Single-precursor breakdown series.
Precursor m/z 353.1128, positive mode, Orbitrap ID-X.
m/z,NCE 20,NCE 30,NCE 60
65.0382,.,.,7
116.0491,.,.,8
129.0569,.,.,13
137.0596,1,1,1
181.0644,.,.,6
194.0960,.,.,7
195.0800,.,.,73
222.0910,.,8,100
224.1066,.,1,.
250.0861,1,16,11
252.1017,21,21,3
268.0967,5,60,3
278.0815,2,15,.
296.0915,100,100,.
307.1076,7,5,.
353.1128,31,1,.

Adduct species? [M+H]+
Which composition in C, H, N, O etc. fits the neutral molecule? C19H16N2O5
Which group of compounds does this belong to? Amino acids, peptides, and analogues
Suggested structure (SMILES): Cc1nc(C(=O)NCC(=O)O)c(O)c2ccc(Oc3ccccc3)cc12
Best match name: Roxadustat
